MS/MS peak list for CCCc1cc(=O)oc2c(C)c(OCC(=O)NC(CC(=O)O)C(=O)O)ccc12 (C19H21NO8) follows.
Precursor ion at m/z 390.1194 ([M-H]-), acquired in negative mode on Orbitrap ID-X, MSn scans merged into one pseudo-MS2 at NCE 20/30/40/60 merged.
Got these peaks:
30-100% at m/z 217.0859 [C13H13O3-].
5-30% at m/z 159.0445 [C10H7O2-],160.0523 [C10H8O2-],188.0471 [C11H8O3-],216.1021 [C13H14NO2-].
0-5% at m/z 71.0134 [C3H3O2-],88.0400 [C3H6NO2-],131.0497 [C9H7O-],132.0296 [C4H6NO4-],147.0446 [C9H7O2-],159.0683,173.0965 [C12H13O-],189.0549 [C11H9O3-].
